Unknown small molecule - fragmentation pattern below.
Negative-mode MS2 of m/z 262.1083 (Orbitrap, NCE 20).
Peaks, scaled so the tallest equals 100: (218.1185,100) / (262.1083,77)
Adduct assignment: [M-H]-
What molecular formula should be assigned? C14H17NO4
Functional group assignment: carboxylic acid, amide, benzene ring
Proper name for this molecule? 4-[(2,2-dimethyloxolan-3-yl)carbamoyl]benzoic acid
Please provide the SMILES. CC1(C)OCCC1NC(=O)c1ccc(C(=O)O)cc1
